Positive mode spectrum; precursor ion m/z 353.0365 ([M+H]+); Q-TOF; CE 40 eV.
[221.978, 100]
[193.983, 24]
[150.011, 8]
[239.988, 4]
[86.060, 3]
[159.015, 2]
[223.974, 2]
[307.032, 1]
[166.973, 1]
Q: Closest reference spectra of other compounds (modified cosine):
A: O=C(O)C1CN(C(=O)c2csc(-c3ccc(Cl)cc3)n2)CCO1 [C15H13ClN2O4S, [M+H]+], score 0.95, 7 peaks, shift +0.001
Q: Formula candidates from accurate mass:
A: C18H6F2N2O4 (-1.0 ppm), C15H13ClN2O4S (+2.2 ppm), C19H10FO4P (-2.4 ppm), C14H8N8S2 (-6.0 ppm); 149 CHNOPSFCl formulas within 10 ppm
Q: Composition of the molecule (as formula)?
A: C15H13ClN2O4S
Q: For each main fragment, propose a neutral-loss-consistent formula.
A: 221.978 C10H5ClNOS+; 193.983 C9H5ClNS+; 86.060 C4H8NO+
Q: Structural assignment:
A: c1cc(-c2nc(C(=O)N3CCOCC3C(=O)O)cs2)ccc1Cl
